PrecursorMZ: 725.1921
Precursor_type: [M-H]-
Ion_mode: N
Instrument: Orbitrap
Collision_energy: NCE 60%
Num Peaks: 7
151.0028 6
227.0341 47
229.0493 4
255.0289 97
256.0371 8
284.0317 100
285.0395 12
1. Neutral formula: C32H38O19
2. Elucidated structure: CC1OC(OCC2OC(Oc3c(-c4ccc(O)cc4)oc4cc(O)cc(O)c4c3=O)C(OC3OCC(O)C(O)C3O)C(O)C2O)C(O)C(O)C1O
3. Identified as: Camelliaside B
